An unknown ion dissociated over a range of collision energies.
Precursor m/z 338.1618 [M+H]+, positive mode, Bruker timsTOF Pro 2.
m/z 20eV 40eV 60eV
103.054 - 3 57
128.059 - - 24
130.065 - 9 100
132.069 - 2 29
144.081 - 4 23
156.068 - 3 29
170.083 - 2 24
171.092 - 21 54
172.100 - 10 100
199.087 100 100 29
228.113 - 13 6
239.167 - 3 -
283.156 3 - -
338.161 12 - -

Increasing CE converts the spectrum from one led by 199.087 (C12H11N2O+) to one led by 172.100 (C11H12N2+).
1. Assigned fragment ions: 228.113 C13H14N3O+; 199.087 C12H11N2O+; 172.100 C11H12N2+; 171.092 C11H11N2+; 170.083 C11H10N2+; 156.068 C10H8N2+
2. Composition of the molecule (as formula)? C18H19N5O2
3. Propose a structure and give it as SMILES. Cc1cc(C)n(-c2ccc(C(=O)NCc3nnc(C4CC4)o3)cc2)n1
